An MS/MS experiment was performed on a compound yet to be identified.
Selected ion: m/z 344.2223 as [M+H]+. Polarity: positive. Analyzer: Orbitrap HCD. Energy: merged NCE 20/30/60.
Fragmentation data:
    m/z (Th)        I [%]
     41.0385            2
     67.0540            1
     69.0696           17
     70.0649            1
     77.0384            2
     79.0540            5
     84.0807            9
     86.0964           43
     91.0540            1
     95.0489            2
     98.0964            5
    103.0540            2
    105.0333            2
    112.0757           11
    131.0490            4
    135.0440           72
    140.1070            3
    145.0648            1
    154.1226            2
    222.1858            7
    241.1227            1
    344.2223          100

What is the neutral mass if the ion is [M+H]+? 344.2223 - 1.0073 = 343.2150 Da.
Neutral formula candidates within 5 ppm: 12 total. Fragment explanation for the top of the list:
C21H29NO3 +0.8 ppm, 96%
C18H30FNO4 -2.5 ppm, 57%
C15H30N5O2P +3.8 ppm, 97%
Tied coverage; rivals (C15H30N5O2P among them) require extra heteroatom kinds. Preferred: C21H29NO3, +0.8 ppm, RDBE 8.
The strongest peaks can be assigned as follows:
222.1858 C14H24NO+, loss of C7H6O2
135.0440 C8H7O2+, loss of C13H23NO
131.0490 C9H7O+, loss of C12H23NO2
112.0757 C6H10NO+, loss of C15H20O2
98.0964 C6H12N+, loss of C15H18O3
86.0964 C5H12N+, loss of C16H18O3
84.0807 C5H10N+, loss of C16H20O3; tetrahydropyridinium (piperidine type)
79.0540 C6H7+, loss of C15H23NO3
69.0696 C5H9+, loss of C16H21NO3
Fragment-to-structure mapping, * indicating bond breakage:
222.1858 *C=CCCCCCCC(=O)N1CCCCC1
112.0757 *C(=O)N1CCCCC1
86.0964 *N1CCCCC1
84.0807 *N1CCCCC1
Structure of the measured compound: Piperoleine B, C21H29NO3, O=C(CCCCCCC=Cc1ccc2c(c1)OCO2)N1CCCCC1.
Anyone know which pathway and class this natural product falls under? Alkaloids > Lysine alkaloids > Piperidine alkaloids
Reported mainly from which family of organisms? Piperaceae
